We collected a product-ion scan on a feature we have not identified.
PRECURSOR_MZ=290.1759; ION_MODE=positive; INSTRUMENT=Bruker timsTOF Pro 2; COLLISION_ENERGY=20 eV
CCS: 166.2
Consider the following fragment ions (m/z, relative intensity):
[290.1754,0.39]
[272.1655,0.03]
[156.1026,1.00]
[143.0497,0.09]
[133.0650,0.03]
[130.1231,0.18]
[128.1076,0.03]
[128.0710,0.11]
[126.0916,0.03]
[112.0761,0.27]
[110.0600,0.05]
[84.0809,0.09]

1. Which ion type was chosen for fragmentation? [M+H]+
2. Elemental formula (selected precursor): C17H24NO3+
3. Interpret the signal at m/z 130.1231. C7H16NO+
4. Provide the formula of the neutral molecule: C17H23NO3
5. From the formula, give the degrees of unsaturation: 7
6. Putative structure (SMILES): CCOCC1CCN(C(=O)C2(O)Cc3ccccc3C2)C1
